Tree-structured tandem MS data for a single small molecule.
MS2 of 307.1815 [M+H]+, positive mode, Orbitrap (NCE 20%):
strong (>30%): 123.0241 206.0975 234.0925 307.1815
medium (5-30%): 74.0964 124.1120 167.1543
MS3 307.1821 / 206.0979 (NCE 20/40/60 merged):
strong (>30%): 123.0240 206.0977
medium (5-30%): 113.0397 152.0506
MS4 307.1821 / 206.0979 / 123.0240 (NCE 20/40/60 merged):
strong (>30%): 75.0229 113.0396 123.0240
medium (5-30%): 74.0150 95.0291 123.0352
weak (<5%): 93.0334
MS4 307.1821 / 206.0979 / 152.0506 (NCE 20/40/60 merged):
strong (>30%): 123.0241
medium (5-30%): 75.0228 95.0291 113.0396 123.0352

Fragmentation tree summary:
C17H24FN2O2+, minus C5H11NO gives C12H13FNO+, minus C5H9N gives C7H4FO+
C17H24FN2O2+, minus C5H11NO gives C12H13FNO+, minus C4H6 gives C8H7FNO+
formula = C17H23FN2O2
smiles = CCCCNC(=O)C1CCN(C(=O)c2ccccc2F)CC1
